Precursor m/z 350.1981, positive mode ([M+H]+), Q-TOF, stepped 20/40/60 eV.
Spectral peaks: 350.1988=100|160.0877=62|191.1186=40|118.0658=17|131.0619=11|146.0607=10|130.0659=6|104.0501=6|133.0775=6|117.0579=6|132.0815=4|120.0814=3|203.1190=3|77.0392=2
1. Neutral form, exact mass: 349.1903
2. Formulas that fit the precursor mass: C14H28ClF4N3 (+0.1 ppm), C20H23N5O (+1.6 ppm), C17H33ClNO2P (-8.4 ppm), C18H33Cl2NO (-8.9 ppm); 30 CHNOPSFCl formulas within 10 ppm
3. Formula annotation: C20H23N5O
4. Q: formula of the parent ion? C20H24N5O+
5. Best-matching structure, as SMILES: CCN1C(=O)CC(CNc2nc(C)cc(C)c2C#N)C1c1cccnc1
